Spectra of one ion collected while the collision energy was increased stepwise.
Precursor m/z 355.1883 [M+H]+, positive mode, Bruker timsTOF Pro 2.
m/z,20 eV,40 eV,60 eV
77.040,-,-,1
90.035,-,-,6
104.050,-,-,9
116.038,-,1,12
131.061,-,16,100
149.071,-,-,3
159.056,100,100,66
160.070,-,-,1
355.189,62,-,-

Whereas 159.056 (C9H7N2O+) is the most intense fragment under gentle conditions, 131.061 (C8H7N2+) prevails under harsh ones.
1. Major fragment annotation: 159.056 C9H7N2O+, 131.061 C8H7N2+, 116.038 C7H4N2+
2. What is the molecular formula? C18H22N6O2
3. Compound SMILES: CCn1c(C2CCN(C(=O)c3ccc4c(c3)ncn4C)CC2)n[nH]c1=O
